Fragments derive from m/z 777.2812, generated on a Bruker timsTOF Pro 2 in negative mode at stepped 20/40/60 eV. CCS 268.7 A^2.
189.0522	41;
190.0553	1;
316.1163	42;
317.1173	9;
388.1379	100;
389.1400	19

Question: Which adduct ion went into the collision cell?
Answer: [2M-H]-
Question: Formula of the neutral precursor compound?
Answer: C21H21F2NO4
Question: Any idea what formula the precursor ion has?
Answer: C42H41F4N2O8-
Question: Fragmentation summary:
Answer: 189.0522 C12H7F2-
Question: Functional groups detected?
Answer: carboxylic acid, amide, benzene ring, aryl fluoride
Question: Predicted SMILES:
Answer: O=C(O)CCN(C(=O)c1ccc(-c2ccc(F)cc2)cc1F)C1CCOCC1
